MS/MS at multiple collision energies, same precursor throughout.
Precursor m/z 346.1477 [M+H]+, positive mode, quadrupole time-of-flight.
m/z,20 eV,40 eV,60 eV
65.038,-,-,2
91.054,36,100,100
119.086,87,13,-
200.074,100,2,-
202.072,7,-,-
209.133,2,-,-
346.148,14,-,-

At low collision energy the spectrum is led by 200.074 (C9H14NO2S+); at high energy, 91.054 (C7H7+) takes over.
Q: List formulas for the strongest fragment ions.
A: 200.074 C9H14NO2S+; 119.086 C9H11+; 91.054 C7H7+
Q: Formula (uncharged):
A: C19H23NO3S
Q: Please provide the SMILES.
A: CCC(C(=O)NCCS(=O)(=O)Cc1ccccc1)c1ccccc1
Q: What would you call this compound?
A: 2-phenyl-N-(2-phenylmethanesulfonylethyl)butanamide
